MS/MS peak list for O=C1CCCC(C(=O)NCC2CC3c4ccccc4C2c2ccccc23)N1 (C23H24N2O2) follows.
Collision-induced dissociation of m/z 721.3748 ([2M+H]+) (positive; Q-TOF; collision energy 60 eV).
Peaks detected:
S (above 30% of base peak):
219.118 / 236.144 / 361.192
M (5-30%):
98.061 / 178.079 / 183.114
W (below 5%):
91.055
CCS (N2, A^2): 271.5
